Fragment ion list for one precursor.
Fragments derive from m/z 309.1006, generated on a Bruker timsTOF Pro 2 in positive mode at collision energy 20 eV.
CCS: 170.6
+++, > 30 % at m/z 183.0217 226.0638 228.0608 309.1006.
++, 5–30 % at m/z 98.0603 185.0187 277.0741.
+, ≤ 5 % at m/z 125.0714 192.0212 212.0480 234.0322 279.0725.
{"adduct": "[M+H]+", "precursor_ion": "C15H18ClN2O3+", "fragments": "277.0741 C14H14ClN2O2+, 226.0638 C11H13ClNO2+, 183.0217 C9H8ClO2+", "neutral_losses": "CH4O (methanol) to 277.0741", "formula": "C15H17ClN2O3", "smiles": "COC(=O)c1ccc(Cl)c(CN(C)Cc2cc(C)on2)c1"}
